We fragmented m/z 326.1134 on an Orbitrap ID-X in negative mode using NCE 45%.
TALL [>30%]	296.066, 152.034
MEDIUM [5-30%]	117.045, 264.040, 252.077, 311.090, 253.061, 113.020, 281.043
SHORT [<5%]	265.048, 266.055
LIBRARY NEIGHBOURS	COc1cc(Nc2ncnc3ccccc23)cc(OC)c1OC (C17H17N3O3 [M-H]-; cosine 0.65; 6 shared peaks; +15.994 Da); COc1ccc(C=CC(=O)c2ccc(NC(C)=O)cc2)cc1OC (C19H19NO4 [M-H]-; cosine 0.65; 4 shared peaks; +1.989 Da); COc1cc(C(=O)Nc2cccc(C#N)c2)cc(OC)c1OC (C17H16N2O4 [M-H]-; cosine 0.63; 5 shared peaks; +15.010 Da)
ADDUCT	[M-H]-
NEUTRAL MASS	327.1219
CANDIDATE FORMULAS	C12H17F4N3O3 (+0.2 ppm), C14H21ClF3NO2 (-1.9 ppm), C17H17N3O4 (-3.8 ppm); 25 CHNOPSFCl formulas within 5 ppm
FORMULA	C17H17N3O4
SMILES	COc1cc(NC(=O)c2n[nH]c3ccccc23)cc(OC)c1OC
NAME	N-(3,4,5-trimethoxyphenyl)-1H-indazole-3-carboxamide
